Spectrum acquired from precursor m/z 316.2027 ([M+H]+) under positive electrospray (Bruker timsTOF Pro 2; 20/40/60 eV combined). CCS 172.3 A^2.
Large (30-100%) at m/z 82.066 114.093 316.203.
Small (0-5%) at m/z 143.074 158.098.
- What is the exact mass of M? 315.1947
- Candidate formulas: C15H26FN3O3 (-1.3 ppm), C10H27ClFN7O (+1.5 ppm), C18H25N3O2 (+2.4 ppm), C12H27F2N3O4 (-4.9 ppm), C11H22FN9O (+7.3 ppm); 18 CHNOPSFCl formulas within 10 ppm
- Top-ranked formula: C18H25N3O2
- Calculated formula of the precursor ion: C18H26N3O2+
- Note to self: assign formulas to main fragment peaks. 158.098 C11H12N+, 143.074 C10H9N+, 114.093 C6H12NO+, 82.066 C5H8N+
- Give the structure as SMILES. COC1CC(C(=O)NCCc2c[nH]c3c(C)cccc23)N(C)C1
